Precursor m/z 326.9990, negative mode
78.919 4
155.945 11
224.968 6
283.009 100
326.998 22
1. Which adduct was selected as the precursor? [M-H]-
2. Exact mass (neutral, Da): 328.0059
3. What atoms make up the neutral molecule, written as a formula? C12H13BrN2O4
4. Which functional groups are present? carboxylic acid, amide, pyridine, morpholine, aryl bromide
5. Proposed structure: O=C(O)CC1COCCN1C(=O)c1cncc(Br)c1
6. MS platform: Bruker timsTOF Pro 2
7. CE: 20 eV
8. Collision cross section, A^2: 164.8
